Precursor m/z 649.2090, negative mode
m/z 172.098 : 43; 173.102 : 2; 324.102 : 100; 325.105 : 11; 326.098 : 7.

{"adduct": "[2M-H]-", "formula": "C16H20ClNO4", "smiles": "O=C(Cc1ccccc1Cl)NCC(C(=O)O)C1CCOCC1", "instrument": "Bruker timsTOF Pro 2", "collision_energy": "40 eV", "ccs": "244.5"}
